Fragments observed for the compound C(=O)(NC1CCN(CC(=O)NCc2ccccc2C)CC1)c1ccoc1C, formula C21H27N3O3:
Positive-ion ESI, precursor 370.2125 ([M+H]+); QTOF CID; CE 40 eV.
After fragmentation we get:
96.081;8[C6H10N+] 105.070;31[C8H9+]
109.029;100[C6H5O2+] 178.087;34[C10H12NO2+]
192.103;3[C11H14NO2+] 221.129;10[C12H17N2O2+]
Ion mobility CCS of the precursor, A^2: 199.0
